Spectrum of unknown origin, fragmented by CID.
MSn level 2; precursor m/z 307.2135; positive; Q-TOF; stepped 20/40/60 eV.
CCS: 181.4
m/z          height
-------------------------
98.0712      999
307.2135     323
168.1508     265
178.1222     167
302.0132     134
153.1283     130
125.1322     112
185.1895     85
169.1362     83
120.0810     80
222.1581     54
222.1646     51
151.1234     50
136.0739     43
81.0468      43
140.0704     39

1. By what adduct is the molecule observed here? [M+H]+
2. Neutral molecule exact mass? 306.2056
3. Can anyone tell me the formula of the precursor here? C16H27N4O2+
4. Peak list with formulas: 178.1222 C11H16NO+, 153.1283 C10H17O+, 98.0712 C4H8N3+
5. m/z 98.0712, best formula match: C4H8N3+
6. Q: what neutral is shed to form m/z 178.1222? C5H11N3O
7. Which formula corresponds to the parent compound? C16H26N4O2
8. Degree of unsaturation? 6
9. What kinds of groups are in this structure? amide, pyrazole
10. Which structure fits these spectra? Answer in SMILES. CC1CC(C(=O)NCC(=O)Nc2ccn(C)n2)CC(C)(C)C1
